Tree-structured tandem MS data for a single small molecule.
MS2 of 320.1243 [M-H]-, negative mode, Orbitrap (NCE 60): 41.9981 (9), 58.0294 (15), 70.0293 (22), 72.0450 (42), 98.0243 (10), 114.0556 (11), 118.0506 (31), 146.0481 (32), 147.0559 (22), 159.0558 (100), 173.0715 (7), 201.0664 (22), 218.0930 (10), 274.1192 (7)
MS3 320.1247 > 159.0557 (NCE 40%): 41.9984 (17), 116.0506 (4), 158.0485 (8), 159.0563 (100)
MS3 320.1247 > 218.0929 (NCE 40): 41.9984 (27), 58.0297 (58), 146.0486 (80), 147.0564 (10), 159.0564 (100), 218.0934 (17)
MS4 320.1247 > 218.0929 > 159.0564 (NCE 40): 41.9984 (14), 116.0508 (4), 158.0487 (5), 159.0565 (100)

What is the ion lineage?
C15H18N3O5- -(C6H11NO4)-> C9H7N2O-
C15H18N3O5- -(C4H6O3)-> C11H12N3O2- -(C2H5NO)-> C9H7N2O-
{"formula": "C15H19N3O5", "smiles": "CC(O)(CNC(=O)CCCc1ccc2[nH]c(=O)[nH]c2c1)C(=O)O"}
